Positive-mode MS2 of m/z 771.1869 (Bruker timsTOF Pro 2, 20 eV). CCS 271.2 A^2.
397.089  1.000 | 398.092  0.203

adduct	[2M+Na]+
formula	C18H13F3N4O2
